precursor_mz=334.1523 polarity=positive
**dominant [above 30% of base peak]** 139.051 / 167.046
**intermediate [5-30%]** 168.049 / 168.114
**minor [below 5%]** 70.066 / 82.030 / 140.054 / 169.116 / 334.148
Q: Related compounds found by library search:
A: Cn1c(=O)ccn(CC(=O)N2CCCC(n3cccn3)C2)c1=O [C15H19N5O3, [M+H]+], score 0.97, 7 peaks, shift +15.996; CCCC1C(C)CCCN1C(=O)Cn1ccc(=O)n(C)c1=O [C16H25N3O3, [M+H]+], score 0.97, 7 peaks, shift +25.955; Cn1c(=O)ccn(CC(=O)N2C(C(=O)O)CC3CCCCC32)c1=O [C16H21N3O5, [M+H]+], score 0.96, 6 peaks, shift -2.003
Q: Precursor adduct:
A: [M+H]+
Q: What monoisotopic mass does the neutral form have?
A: 333.1437
Q: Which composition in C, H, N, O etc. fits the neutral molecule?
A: C15H19N5O4
Q: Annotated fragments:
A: 168.114 C8H14N3O+; 167.046 C7H7N2O3+; 139.051 C6H7N2O2+
Q: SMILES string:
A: CCc1nc(C2CCCN2C(=O)Cn2ccc(=O)n(C)c2=O)no1
Q: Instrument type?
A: Bruker timsTOF Pro 2
Q: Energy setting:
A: 20 eV
